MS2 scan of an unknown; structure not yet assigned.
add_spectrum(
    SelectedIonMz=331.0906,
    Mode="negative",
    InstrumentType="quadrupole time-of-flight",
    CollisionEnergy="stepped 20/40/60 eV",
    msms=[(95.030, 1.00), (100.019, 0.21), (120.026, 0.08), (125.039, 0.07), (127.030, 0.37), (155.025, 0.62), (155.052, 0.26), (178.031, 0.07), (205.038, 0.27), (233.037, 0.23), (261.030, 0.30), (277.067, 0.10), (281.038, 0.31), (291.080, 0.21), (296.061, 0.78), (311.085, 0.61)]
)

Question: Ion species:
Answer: [M-H]-
Question: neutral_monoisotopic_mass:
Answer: 332.0972
Question: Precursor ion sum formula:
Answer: C17H13F2N2O3-
Question: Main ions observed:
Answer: 155.025 C9H3N2O-; 127.030 C8H3N2-; 95.030 C6H4F-
Question: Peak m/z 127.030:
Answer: C8H3N2-
Question: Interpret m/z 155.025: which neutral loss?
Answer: C8H10F2O2
Question: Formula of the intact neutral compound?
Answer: C17H14F2N2O3
Question: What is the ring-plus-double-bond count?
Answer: 11
Question: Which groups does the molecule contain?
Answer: amide; methoxy; nitrile; benzene ring; aryl fluoride
Question: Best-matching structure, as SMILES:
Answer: COc1ccc(F)c(C(=O)NCc2cc(C#N)ccc2F)c1OC
